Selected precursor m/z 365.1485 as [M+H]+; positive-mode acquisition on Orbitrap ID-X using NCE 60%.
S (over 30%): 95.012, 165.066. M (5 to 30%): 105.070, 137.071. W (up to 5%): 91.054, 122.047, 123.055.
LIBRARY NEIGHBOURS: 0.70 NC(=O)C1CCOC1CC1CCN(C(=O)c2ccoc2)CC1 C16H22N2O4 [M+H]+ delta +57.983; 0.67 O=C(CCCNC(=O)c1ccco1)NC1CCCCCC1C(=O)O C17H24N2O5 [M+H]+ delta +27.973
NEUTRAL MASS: 364.1423
CANDIDATE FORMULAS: C16H21ClN6O2 (-0.6 ppm), C21H20N2O4 (-3.0 ppm), C12H27F2N2O4PS (+4.1 ppm), C9H17F5N8O2 (+4.8 ppm); 48 CHNOPSFCl formulas within 5 ppm
FORMULA: C21H20N2O4
GROUPS: amide, methoxy, benzene ring, furan
SMILES: c1(NC(=O)CCc2ccccc2)ccc(OC)c(NC(=O)c2ccco2)c1
